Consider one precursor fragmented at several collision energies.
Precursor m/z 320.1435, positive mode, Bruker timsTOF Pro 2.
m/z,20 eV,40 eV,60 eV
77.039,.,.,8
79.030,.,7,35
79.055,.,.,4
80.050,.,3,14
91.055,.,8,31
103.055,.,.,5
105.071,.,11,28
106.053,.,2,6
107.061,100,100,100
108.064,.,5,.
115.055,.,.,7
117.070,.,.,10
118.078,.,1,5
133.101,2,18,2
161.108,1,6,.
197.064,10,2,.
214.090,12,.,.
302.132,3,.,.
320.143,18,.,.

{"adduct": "[M+H]+", "formula": "C16H21N3O2S", "smiles": "c1(C(C)NS(=O)(=O)c2ccc(C(C)(C)C)cc2)cnccn1"}
